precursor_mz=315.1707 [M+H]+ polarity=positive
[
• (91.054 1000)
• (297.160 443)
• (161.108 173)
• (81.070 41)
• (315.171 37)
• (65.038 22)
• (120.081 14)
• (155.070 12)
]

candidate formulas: C9H24FN6O3P (+0.9 ppm), C18H22N2O3 (+1.2 ppm), C15H29ClF2S (-3.9 ppm), C12H23N6O2P (+4.5 ppm); 19 CHNOPSFCl formulas within 5 ppm
formula: C18H22N2O3
diagnostic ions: 91.054 = benzyl/tropylium
smiles: N#CCCN(Cc1ccccc1)C(=O)C1CCCCC1C(=O)O
instrument: Orbitrap ID-X
collision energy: NCE 15/20/60 merged
